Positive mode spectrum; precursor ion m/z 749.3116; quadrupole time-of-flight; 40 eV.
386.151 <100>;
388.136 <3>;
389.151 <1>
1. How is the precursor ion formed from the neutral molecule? [2M+Na]+
2. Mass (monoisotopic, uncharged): 363.1617
3. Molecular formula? C18H25N3O3S
4. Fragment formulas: 386.151 C18H25N3NaO3S+
